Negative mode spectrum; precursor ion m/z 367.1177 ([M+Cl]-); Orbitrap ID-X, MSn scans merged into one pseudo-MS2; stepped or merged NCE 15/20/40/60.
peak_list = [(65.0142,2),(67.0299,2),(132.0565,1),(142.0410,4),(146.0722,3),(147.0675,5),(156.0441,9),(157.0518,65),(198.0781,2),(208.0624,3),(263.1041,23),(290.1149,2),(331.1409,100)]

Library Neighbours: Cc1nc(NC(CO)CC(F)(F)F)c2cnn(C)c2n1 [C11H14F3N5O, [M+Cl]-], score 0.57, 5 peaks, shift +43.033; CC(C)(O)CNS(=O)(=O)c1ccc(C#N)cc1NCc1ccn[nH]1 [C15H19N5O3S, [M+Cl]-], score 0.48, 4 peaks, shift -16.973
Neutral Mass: 332.1498
Candidate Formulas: C14H22F2N4OS (+0.2 ppm), C16H26ClFN2S (-1.9 ppm), C10H26Cl2N6O2 (-3.4 ppm), C17H16N8 (-4.5 ppm); 25 CHNOPSFCl formulas within 5 ppm
Formula: C17H16N8
Class: Organoheterocyclic compounds > Benzimidazoles
Smiles: c1cc(Nc2cc(C3CC3)[nH]n2)nc(Nc2ccc3nc[nH]c3c2)n1
